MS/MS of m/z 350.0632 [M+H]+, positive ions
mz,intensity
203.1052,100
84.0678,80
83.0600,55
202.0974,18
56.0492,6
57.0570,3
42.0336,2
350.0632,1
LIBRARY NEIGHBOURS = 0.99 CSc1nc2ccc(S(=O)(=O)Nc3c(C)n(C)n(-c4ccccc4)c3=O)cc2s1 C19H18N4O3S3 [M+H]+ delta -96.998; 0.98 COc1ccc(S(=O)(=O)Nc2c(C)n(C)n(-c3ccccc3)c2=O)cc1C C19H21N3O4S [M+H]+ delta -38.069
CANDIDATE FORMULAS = C15H15N3O3S2 (+1.3 ppm), C13H16ClNO8 (-1.5 ppm), C10H16ClF3N3O3P (-3.1 ppm), C18H11F4NS (+3.1 ppm); 57 CHNOPSFCl formulas within 5 ppm
FORMULA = C15H15N3O3S2
FRAGMENTS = 203.1052 C11H13N3O+; 84.0678 C4H8N2+; 83.0600 C4H7N2+
GROUPS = sulfonamide, benzene ring, thiophene, pyrazole
SMILES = Cc1c(NS(=O)(=O)c2cccs2)c(=O)n(-c2ccccc2)n1C
INSTRUMENT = Orbitrap ID-X
COLLISION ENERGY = NCE 30%
